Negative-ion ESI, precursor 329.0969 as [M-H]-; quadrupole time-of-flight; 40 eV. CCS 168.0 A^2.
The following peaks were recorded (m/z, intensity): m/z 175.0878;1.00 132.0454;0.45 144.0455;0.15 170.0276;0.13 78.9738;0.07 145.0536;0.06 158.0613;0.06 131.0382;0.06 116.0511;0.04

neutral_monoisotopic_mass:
330.1038
What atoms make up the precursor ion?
C17H17N2O3S-
Product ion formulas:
175.0878 C10H11N2O-, 170.0276 C7H8NO2S-, 144.0455 C9H6NO-, 132.0454 C8H6NO-, 78.9738 HNO2S-
Assign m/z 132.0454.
C8H6NO-
Neutral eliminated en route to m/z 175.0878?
C7H6O2S
Determine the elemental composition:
C17H18N2O3S
Hydrogen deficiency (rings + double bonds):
10
What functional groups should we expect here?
lactam; sulfonamide; benzene ring
Structural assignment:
O=C1Cc2ccccc2N1CCNS(=O)(=O)Cc1ccccc1
